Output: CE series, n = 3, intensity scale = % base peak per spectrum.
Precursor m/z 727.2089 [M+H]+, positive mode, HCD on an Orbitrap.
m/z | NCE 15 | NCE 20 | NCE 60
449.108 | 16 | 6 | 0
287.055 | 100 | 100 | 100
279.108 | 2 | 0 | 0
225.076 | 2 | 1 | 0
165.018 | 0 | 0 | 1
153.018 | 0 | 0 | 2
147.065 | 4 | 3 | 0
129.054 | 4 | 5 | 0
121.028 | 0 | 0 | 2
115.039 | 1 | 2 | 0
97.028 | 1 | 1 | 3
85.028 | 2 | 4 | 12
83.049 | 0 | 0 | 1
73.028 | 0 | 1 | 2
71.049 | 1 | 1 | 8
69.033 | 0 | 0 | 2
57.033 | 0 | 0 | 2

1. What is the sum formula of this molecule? C32H38O19
2. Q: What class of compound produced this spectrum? Phenylpropanoids and polyketides > Flavonoids
3. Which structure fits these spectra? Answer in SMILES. CC1OC(OCC2OC(Oc3c(-c4ccc(O)cc4)oc4cc(O)cc(O)c4c3=O)C(OC3OCC(O)C(O)C3O)C(O)C2O)C(O)C(O)C1O
4. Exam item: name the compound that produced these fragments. Camelliaside B
5. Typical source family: Fabaceae
